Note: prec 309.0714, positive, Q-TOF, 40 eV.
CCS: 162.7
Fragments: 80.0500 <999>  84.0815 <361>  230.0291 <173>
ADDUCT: [M+H]+
FORMULA: C13H17BrN4
GROUPS: tertiary amine, piperidine, pyrazole, aryl bromide
SMILES: c1c[nH]cc1CN1CCC(n2cc(Br)cn2)CC1
